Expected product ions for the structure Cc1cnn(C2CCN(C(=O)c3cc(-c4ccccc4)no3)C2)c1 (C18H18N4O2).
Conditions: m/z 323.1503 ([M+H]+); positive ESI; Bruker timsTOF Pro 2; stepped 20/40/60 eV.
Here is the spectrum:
70.0657|5; 77.0389|34; 83.0607|4; 89.0388|5; 116.0499|23; 144.0449|100; 152.1187|16; 241.0976|28; 323.1507|42
CCS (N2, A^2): 181.6
